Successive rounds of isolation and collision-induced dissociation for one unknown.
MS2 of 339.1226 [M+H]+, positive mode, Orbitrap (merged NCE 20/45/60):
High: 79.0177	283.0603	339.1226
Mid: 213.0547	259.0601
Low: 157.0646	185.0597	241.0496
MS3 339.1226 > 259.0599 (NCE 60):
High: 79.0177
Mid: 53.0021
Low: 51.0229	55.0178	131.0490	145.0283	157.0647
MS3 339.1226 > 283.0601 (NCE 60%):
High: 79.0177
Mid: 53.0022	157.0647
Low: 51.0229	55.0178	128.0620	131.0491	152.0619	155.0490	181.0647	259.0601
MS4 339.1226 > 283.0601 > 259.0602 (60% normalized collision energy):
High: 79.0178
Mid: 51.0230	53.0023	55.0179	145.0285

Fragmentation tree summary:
C20H19O5+ -(C4H8)-> C16H11O5+ -(C2)-> C14H11O5+
Suggest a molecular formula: C20H18O5. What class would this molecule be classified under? Isoflavonoids. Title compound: Lupiwighteone. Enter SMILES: CC(C)=CCc1c(O)cc(O)c2c(=O)c(-c3ccc(O)cc3)coc12. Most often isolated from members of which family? Fabaceae.
